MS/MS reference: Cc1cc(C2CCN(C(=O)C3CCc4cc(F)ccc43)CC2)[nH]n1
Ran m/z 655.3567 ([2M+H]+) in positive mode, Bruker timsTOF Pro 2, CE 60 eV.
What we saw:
166.134:100%
135.061:33% = C9H8F+
164.119:5% = C9H14N3+
